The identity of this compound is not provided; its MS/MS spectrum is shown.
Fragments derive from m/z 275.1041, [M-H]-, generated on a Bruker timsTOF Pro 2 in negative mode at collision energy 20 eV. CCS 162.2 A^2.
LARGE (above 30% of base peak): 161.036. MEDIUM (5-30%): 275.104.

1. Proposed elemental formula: C14H16N2O4
2. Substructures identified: ester; benzene ring; pyrimidine
3. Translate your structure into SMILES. CC(C)OC(=O)CCn1c(=O)[nH]c2ccccc2c1=O
